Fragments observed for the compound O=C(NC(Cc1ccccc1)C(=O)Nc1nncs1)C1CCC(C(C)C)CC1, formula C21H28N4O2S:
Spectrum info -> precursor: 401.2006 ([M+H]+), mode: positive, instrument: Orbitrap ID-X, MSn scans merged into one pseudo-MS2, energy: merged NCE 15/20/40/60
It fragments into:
# TALL, >30%
69.070 [C5H9+], 103.054 [C8H7+], 120.081 [C8H10N+], 272.200 [C18H26NO+], 300.196 [C19H26NO2+]
# MEDIUM, 5-30%
51.023 [C4H3+], 55.054 [C4H7+], 57.070 [C4H9+], 77.038 [C6H5+], 83.085 [C6H11+], 91.054 [C7H7+], 95.049 [C6H7O+], 102.012 [C2H4N3S+], 125.132 [C9H17+]
# SHORT, <5%
93.070 [C7H9+], 105.045
